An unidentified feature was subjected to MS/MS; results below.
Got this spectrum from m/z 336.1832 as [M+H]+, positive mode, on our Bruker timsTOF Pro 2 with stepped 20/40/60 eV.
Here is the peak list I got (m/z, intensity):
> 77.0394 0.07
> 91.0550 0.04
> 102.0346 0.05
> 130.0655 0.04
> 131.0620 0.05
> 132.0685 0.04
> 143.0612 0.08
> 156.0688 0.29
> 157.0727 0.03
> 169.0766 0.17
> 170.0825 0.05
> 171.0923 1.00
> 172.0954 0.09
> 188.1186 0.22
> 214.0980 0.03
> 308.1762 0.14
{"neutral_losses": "N2 (nitrogen) to 308.1762", "diagnostic_ions": "77.0394 = phenyl", "formula": "C19H21N5O", "rdbe": "12", "smiles": "C#CCCC1(CCC(=O)NCc2nc3ccccc3n2C2CC2)N=N1"}
